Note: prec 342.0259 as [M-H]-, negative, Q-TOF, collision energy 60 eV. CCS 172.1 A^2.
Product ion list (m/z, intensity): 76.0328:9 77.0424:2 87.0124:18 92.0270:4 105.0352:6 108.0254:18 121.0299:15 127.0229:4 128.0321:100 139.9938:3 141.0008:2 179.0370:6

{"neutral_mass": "343.0326", "precursor_ion": "C14H10F2NO5S-", "fragments": "128.0321 C6H4F2N-, 121.0299 C7H5O2-, 108.0254 C6H3FN-, 92.0270 C6H4O-", "formula": "C14H11F2NO5S", "rdbe": "9", "groups": "carboxylic acid; methoxy; aniline nitrogen; sulfonamide; benzene ring; aryl fluoride", "smiles": "c1cc(S(=O)(=O)Nc2cc(F)cc(F)c2)cc(C(=O)O)c1OC", "name": "5-[(3,5-difluorophenyl)sulfamoyl]-2-methoxybenzoic acid"}
